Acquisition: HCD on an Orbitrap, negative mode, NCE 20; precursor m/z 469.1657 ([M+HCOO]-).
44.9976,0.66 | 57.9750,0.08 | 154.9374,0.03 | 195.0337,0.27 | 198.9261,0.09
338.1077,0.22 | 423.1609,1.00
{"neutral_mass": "424.1681", "candidate_formulas": "C21H24N6O2S (-1.5 ppm), C12H26FN10O2PS (-1.8 ppm), C14H29F4N4O2PS (-2.4 ppm), C13H23ClF2N10O2 (+3.0 ppm), C12H23F2N10O3P (+3.5 ppm); 92 CHNOPSFCl formulas within 5 ppm", "formula": "C21H24N6O2S", "fragments": "423.1609 C21H23N6O2S-, 338.1077 C17H16N5OS-, 195.0337 C7H7N4OS-", "smiles": "O=C(NCCc1c[nH]c2ccccc12)C1CCCN1c1nnc(N2CCCC2=O)s1"}
